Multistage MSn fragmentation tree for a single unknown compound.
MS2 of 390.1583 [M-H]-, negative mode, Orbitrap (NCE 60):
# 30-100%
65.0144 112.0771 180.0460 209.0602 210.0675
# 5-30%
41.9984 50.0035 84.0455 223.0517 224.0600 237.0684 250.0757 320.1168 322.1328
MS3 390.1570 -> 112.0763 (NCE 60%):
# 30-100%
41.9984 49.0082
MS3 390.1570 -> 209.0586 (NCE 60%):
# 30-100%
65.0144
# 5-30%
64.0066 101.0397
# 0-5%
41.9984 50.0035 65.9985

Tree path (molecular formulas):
C21H20N5O3- -(C15H10N4O2)-> C6H10NO-
C21H20N5O3- -(C9H13N2O2)-> C12H7N3O-
formula	C21H21N5O3
smiles	O=C(C1CC1)N1CCN(C(=O)c2cc3nc(-c4ccccc4)cc(=O)n3[nH]2)CC1
name	2-(4-cyclopropanecarbonylpiperazine-1-carbonyl)-5-phenyl-4H,7H-pyrazolo[1,5-a]pyrimidin-7-one
